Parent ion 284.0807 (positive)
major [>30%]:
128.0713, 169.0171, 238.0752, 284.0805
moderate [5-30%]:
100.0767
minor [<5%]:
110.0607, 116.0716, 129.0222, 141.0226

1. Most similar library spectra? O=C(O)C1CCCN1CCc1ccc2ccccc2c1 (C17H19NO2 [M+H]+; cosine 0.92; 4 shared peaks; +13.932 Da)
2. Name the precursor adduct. [M+H]+
3. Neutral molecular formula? C12H14ClN3O3
4. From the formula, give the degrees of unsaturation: 7
5. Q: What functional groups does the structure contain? carboxylic acid; amide; tertiary amine; pyridine; pyrrolidine; aryl chloride
6. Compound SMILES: O=C(CN1CCCC1C(=O)O)Nc1ccc(Cl)cn1
7. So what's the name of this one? 1-{[(5-chloropyridin-2-yl)carbamoyl]methyl}pyrrolidine-2-carboxylic acid
8. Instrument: Bruker timsTOF Pro 2
9. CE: 20 eV
